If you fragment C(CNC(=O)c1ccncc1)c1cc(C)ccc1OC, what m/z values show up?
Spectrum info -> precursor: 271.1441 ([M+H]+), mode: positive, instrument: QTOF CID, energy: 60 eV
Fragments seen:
77.0389: 4
78.0340: 2
79.0420: 100
91.0545: 9
96.0447: 2
103.0547: 3
105.0704: 4
107.0369: 5
115.0547: 2
117.0701: 2
133.0649: 2
135.0562: 8
